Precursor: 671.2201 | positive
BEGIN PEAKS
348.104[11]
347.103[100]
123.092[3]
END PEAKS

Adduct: [2M+Na]+
Formula: C15H20N2O4S
Precursor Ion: C30H40N4NaO8S2+
Smiles: C=CCNS(=O)(=O)c1cccc(C(=O)NC2CCCOC2)c1
Instrument: Bruker timsTOF Pro 2
Collision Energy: 40 eV
Ccs: 238.8
